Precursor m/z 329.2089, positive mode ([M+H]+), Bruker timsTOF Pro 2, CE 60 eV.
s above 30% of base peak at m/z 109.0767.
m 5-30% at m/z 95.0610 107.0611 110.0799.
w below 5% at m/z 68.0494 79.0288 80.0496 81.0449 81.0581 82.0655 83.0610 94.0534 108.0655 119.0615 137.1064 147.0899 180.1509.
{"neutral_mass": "328.2012", "precursor_ion": "C17H25N6O+", "fragments": "109.0767 C6H9N2+, 107.0611 C6H7N2+, 95.0610 C5H7N2+", "formula": "C17H24N6O", "rdbe": "9", "groups": "urea, pyrazole", "name": "1,7,7-trimethyl-N-[2-(pyrazin-2-yl)ethyl]-1H,4H,5H,6H,7H,8H-pyrazolo[4,3-c]azepine-5-carboxamide", "smiles": "Cn1ncc2c1CC(C)(C)CN(C(=O)NCCc1cnccn1)C2"}
